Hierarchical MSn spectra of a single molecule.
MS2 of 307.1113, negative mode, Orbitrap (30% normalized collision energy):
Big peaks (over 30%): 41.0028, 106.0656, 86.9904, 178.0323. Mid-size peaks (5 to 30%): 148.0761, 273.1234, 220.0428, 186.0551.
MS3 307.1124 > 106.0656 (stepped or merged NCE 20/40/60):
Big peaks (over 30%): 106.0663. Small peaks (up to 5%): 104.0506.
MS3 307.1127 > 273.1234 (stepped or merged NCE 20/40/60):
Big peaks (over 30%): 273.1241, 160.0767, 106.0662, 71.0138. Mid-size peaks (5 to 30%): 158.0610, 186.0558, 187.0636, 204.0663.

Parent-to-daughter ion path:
C15H19N2O3S- -(C8H11NO3S)-> C7H8N-
C15H19N2O3S- -(H2S)-> C15H17N2O3-
Adduct: [M-H]-
Formula: C15H20N2O3S
Smiles: Cc1ccc(NC(=O)CSCC(=O)N2CCOCC2)cc1
